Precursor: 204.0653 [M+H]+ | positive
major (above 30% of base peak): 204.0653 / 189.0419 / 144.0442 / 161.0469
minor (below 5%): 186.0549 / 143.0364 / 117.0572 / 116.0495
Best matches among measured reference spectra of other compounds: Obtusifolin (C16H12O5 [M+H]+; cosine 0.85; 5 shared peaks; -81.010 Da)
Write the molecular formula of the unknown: C11H9NO3
Key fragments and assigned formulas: 189.0419 C10H7NO3+; 161.0469 C9H7NO2+; 144.0442 C9H6NO+
Losses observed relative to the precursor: CH3 (a methyl radical) to 189.0419
Molecular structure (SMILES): O(C)c1ccc(C(=O)O)c2cnccc12
Instrument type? Orbitrap ID-X
CE: NCE 20/45/60 merged
